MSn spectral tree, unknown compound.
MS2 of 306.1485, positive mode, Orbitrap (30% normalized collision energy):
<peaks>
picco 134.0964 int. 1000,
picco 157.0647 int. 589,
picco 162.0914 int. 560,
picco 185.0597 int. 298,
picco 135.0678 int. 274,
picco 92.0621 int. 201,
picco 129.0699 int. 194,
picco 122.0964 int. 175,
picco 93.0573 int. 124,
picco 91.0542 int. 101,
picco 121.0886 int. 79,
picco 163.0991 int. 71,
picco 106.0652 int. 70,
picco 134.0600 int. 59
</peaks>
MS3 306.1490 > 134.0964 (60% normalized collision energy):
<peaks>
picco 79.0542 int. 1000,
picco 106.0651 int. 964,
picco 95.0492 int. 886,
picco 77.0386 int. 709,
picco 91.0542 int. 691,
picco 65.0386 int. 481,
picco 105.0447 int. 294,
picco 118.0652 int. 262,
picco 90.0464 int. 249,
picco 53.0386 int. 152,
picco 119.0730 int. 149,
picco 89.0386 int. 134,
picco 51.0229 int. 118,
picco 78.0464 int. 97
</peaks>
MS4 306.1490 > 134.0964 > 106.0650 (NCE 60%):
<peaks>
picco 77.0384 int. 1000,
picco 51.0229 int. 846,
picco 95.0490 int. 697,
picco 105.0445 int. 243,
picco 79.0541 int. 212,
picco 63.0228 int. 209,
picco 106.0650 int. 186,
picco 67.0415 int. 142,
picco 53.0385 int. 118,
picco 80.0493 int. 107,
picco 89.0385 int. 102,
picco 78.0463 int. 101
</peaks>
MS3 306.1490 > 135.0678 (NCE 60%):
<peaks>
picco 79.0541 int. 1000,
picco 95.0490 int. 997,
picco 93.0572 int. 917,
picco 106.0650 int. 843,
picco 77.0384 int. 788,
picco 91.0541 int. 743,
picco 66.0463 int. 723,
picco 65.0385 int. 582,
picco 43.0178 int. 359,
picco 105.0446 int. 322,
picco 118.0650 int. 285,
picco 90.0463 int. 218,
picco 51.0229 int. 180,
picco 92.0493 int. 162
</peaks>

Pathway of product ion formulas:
C20H20NO2+ -(C11H8O2)-> C9H12N+ -(C2H4)-> C7H8N+
C20H20NO2+ -(C12H11O)-> C8H9NO+
Which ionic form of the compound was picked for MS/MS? [M+H]+
Determine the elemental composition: C20H19NO2
What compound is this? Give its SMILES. CCN(C(=O)COc1ccc2ccccc2c1)c1ccccc1
